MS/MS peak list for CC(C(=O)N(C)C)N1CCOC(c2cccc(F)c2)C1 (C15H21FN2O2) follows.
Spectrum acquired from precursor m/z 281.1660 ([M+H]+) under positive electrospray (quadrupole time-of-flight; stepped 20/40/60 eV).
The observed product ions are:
109.0456  7 C7H6F+ / 123.0611  3 C8H8F+ / 135.0552  3 / 136.0569  2 C8H7FN+ / 148.0572  2 C9H7FN+ / 164.0879  11 C10H11FN+ / 208.1146  100 C12H15FNO+ / 281.1667  11 C15H22FN2O2+
